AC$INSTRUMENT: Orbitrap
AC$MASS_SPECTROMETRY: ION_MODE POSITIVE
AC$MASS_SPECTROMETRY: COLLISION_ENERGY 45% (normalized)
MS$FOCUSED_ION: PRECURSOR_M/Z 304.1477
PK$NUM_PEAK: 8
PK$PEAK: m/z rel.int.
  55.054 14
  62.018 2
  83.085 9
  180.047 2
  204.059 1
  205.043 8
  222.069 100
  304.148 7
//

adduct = [M+H]+
formula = C16H21N3OS
smiles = C1CCCc2c1sc1nc(NC3CCCCC3)[nH]c(=O)c21
